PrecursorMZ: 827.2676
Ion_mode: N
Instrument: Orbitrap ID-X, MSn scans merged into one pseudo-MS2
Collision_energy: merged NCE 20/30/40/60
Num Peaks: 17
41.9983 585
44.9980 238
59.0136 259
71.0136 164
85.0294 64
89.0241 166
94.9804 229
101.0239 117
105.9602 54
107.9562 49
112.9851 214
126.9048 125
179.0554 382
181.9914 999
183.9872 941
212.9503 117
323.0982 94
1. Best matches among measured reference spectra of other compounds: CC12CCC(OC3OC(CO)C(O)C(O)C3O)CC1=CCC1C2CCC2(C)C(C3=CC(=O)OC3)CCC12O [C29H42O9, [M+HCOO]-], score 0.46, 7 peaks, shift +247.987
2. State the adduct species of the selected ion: [M-H]-
3. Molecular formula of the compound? C30H52O26
4. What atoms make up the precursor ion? C30H51O26-
5. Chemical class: Organic oxygen compounds > Organooxygen compounds > Carbohydrates and carbohydrate conjugates
6. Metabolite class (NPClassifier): Carbohydrates > Saccharides > Polysaccharides
7. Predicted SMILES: OCC1OC(OC2(COC3(COC4(COC5(CO)OC(CO)C(O)C5O)OC(CO)C(O)C4O)OC(CO)C(O)C3O)OC(CO)C(O)C2O)C(O)C(O)C1O
8. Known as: 1F-Fructofuranosylnystose
9. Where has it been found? Saussurea costus, Allium cepa
